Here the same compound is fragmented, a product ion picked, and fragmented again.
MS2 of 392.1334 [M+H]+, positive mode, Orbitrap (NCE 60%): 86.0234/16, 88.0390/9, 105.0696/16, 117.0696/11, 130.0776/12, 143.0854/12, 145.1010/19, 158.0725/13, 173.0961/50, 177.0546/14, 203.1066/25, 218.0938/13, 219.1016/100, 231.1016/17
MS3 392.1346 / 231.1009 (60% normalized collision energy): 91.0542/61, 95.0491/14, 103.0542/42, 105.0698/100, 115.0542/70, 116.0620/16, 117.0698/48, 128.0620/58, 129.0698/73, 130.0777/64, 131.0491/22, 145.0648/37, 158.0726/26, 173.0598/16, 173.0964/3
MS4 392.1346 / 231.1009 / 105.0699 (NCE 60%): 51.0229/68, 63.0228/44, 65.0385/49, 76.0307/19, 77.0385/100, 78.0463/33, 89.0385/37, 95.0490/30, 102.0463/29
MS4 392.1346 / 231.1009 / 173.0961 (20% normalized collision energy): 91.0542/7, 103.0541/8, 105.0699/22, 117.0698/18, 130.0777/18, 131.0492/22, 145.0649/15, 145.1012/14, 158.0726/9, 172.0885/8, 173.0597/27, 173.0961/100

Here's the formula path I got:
C19H22NO8+, minus C5H7NO5 gives C14H15O3+, minus C2H2O2 gives C12H13O+
Which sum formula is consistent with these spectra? C19H21NO8. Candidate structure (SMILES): CCCc1cc(=O)oc2c(C)c(OCC(=O)NC(CC(=O)O)C(=O)O)ccc12. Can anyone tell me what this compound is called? EiM07-16913.
